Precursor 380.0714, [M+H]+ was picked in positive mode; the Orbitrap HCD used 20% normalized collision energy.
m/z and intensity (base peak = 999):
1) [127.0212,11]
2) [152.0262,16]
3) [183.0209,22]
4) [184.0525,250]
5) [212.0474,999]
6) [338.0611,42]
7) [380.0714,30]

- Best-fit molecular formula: C18H18ClNO4S
- Annotation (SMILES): COC(=O)C(c1ccccc1Cl)N1CCc2sc(OC(C)=O)cc2C1
- Compound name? vicagrel
